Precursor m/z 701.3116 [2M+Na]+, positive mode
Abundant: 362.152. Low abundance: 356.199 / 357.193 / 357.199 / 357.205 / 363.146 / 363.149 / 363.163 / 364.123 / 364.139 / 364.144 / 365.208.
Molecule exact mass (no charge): 339.1617
From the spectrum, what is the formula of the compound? C16H25N3O3S
MS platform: Bruker timsTOF Pro 2
CE: 20 eV
Collision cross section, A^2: 269.4
